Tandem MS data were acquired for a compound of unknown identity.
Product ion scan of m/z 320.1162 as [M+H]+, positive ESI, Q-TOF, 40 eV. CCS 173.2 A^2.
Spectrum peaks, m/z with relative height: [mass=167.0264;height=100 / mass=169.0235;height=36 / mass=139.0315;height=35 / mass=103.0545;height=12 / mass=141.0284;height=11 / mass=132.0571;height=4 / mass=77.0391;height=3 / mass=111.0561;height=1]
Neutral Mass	319.1088
Precursor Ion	C16H19ClN3O2+
Fragments	167.0264 C9H8ClO+, 139.0315 C8H8Cl+, 103.0545 C8H7+
Diagnostic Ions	77.0391 = phenyl
Formula	C16H18ClN3O2
Rdbe	9
Groups	alcohol, secondary amine, benzene ring, pyrazole, aryl chloride
Smiles	C1COc2c1cc(Cl)cc2CNC1CC(O)C1n1cccn1
